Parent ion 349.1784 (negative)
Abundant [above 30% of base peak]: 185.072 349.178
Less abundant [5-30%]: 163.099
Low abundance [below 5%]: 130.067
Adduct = [M-H]-
Neutral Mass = 350.1855
Candidate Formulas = C19H22N6O (+0.5 ppm), C16H23FN6O2 (-2.8 ppm), C18H26F4O2 (-3.5 ppm); 45 CHNOPSFCl formulas within 10 ppm
Formula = C19H22N6O
Fragments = 185.072 C11H9N2O-; 163.099 C8H11N4-
Name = N-[2-(1H-indol-2-yl)ethyl]-4-(pyridazin-3-yl)piperazine-1-carboxamide
Smiles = O=C(NCCc1cc2ccccc2[nH]1)N1CCN(c2cccnn2)CC1
Instrument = Bruker timsTOF Pro 2
Collision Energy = 20 eV
Ccs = 189.9
